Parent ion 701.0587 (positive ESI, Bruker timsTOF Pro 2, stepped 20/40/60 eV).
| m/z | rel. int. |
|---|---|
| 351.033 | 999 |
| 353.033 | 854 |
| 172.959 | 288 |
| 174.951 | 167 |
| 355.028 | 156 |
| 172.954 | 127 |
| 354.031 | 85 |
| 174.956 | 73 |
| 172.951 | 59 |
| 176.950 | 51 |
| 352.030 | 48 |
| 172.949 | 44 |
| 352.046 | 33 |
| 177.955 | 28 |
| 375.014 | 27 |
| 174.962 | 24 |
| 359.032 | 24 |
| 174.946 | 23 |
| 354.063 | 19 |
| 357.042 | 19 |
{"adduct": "[2M+H]+", "neutral_mass": "350.0259", "formula": "C13H16Cl2N2O3S", "rdbe": "6", "smiles": "CS(=O)(=O)N1CCCN(C(=O)c2cccc(Cl)c2Cl)CC1"}
